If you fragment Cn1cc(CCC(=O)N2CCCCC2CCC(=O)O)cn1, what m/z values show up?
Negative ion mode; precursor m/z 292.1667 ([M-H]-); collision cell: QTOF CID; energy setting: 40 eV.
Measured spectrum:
intense (> 30 %): m/z 156.103 [C8H14NO2-]
moderate (5–30 %): m/z 110.098 [C7H12N-],138.093 [C8H12NO-]
faint (≤ 5 %): m/z 136.077 [C8H10NO-],154.123 [C9H16NO-]
